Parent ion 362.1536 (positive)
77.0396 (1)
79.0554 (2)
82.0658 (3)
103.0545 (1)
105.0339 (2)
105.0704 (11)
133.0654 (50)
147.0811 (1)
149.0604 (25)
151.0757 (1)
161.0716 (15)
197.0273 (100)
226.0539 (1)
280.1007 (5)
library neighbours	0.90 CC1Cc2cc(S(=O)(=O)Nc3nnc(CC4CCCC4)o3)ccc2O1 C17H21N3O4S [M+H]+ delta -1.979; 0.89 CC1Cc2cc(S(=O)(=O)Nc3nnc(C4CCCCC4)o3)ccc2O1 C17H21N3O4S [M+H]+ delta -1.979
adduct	[M+H]+
formula	C18H23N3O3S
smiles	Cc1cnn(C2CCCN(S(=O)(=O)c3ccc4c(c3)CCCO4)C2)c1
instrument	Bruker timsTOF Pro 2
collision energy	40 eV
ccs	185.7
